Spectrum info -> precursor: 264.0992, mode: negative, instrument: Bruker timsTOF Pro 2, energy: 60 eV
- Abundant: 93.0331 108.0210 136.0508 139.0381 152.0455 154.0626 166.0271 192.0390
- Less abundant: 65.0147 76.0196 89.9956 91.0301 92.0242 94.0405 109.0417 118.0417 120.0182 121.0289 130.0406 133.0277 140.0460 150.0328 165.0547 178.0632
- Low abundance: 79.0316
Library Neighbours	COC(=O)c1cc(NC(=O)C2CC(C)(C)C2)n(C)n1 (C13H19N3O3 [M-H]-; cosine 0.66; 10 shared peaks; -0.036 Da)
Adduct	[M-H]-
Formula	C12H15N3O4
Smiles	C#CCOCCC(=O)Nc1cc(C(=O)OC)nn1C
